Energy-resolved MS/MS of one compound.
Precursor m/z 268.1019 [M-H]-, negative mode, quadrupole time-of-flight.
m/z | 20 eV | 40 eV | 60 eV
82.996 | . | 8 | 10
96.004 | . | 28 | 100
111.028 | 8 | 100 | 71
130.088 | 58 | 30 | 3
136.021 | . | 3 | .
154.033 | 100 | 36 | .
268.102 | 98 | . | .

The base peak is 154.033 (C7H8NOS-) when the collision energy is low and 96.004 (C5H4S-) when it is high.
Q: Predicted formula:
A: C13H19NO3S
Q: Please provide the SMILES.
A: CCC(C)(CC(=O)O)NC(=O)CCc1ccsc1
